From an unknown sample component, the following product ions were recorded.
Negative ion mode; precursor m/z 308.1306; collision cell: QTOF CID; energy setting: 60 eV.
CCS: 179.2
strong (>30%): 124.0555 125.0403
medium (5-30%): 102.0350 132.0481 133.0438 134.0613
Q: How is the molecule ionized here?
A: [M-H]-
Q: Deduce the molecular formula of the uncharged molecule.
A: C16H20FNO4
Q: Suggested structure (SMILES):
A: Cc1ccc(F)c(OCC(=O)NC2CCC(C(=O)O)CC2)c1
